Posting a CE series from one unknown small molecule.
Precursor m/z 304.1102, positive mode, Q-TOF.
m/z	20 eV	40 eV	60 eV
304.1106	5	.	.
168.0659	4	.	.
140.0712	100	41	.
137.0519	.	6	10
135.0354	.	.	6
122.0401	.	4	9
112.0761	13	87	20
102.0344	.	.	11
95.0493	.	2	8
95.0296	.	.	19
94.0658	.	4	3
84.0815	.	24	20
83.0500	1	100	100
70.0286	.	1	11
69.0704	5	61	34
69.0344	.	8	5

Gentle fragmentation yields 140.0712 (C7H10NO2+) as the main ion, while stronger fragmentation makes 83.0500 (C5H7O+) the main ion.
Question: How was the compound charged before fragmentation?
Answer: [M+H]+
Question: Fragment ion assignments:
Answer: 140.0712 C7H10NO2+; 137.0519 C7H6FN2+; 112.0761 C6H10NO+; 102.0344 C7H4N+; 95.0296 C6H4F+; 84.0815 C5H10N+; 83.0500 C5H7O+; 70.0286 C3H4NO+
Question: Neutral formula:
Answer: C15H14FN3O3
Question: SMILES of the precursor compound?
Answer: CC1C(=O)N(Cc2nc(-c3ccccc3F)no2)C(=O)C1C
